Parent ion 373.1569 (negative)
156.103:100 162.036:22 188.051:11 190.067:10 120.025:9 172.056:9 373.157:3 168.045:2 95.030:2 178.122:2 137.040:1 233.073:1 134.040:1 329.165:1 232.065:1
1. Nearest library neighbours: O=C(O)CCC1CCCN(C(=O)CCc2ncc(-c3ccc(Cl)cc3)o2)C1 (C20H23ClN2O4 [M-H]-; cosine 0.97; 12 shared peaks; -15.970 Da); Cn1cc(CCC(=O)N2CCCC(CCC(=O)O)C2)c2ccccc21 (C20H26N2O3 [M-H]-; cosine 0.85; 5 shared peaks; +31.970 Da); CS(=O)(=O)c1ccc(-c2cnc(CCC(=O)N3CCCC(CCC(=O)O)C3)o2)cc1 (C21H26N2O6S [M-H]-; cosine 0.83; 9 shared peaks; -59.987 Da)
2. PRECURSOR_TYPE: [M-H]-
3. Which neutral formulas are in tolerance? C20H23FN2O4 (0.0 ppm), C13H20F6N6 (-3.2 ppm), C15H27ClN6OS (-3.7 ppm); 90 CHNOPSFCl formulas within 10 ppm
4. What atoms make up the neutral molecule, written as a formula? C20H23FN2O4
5. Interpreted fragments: 172.056 C11H7FN-; 162.036 C9H5FNO-; 156.103 C8H14NO2-
6. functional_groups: carboxylic acid, amide, benzene ring, piperidine, aryl fluoride
7. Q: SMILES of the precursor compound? O=C(O)CCC1CCCN(C(=O)CCc2ncc(-c3ccc(F)cc3)o2)C1
8. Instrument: Bruker timsTOF Pro 2
9. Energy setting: 40 eV
10. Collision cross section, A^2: 187.4
